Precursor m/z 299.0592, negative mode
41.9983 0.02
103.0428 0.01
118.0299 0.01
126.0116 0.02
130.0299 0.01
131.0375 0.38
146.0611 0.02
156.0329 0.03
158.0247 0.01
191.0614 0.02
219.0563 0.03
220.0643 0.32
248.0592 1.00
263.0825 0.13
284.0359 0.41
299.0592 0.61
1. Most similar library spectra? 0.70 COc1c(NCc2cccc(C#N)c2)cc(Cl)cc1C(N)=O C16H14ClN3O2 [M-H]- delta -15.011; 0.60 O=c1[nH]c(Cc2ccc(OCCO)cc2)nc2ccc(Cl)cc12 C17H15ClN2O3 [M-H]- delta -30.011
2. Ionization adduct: [M-H]-
3. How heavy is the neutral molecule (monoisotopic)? 300.0666
4. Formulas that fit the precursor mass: C16H13ClN2O2 (-0.3 ppm), C11H14Cl2N6 (+2.6 ppm), C12H11F3N4S (+2.7 ppm); 25 CHNOPSFCl formulas within 5 ppm
5. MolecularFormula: C16H13ClN2O2
6. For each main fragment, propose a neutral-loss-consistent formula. 284.0359 C15H9ClN2O2-; 263.0825 C16H11N2O2-; 248.0592 C15H8N2O2-; 220.0643 C14H8N2O-; 219.0563 C14H7N2O-
7. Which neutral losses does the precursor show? CH3 (a methyl radical) to 284.0359; ClH (hydrogen chloride) to 263.0825
8. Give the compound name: N-(2-chlorophenyl)-5-methoxy-1H-indole-2-carboxamide
9. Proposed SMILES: COc1ccc2[nH]c(C(=O)Nc3ccccc3Cl)cc2c1
10. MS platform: Orbitrap ID-X, MSn scans merged into one pseudo-MS2
11. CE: stepped or merged NCE 20/30/40/60
